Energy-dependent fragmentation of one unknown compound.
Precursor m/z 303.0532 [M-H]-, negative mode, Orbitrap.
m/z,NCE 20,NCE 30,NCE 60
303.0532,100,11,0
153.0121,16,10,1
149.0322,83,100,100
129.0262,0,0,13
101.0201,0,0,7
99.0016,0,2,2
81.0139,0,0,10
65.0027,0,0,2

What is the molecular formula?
C11H11F3N4OS
Give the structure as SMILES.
Cc1cc(C(F)(F)F)nn1CCC(=O)Nc1nccs1
